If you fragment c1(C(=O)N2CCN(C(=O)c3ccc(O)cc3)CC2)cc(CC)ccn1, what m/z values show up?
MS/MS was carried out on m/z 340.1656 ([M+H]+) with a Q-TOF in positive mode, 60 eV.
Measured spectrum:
Ion m/z	Relative	assignment
65.0387	12	C5H5+
77.0385	9	C6H5+
79.0542	12	C6H7+
93.0338	63	C6H5O+
106.0657	94	C7H8N+
121.0289	100	C7H5O2+
133.0767	35	C8H9N2+
177.1029	17	C10H13N2O+
CCS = 181.1
